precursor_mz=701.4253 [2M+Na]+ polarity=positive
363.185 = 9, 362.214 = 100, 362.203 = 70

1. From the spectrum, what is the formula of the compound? C18H25N7
2. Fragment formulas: 362.203 C18H25N7Na+
3. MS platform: Bruker timsTOF Pro 2
4. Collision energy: 20/40/60 eV combined
5. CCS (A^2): 262.5
